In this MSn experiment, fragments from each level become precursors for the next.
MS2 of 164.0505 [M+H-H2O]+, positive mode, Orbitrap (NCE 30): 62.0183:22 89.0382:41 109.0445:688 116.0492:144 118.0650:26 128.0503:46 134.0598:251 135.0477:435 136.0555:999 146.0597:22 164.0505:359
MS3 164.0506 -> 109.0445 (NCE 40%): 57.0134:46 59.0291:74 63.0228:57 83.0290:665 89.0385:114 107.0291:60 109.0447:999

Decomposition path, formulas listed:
C9H7FNO+ -(C2HNO)-> C7H6F+
formula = C9H8FNO2
smiles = O=C(O)C1(c2ccc(F)cn2)CC1
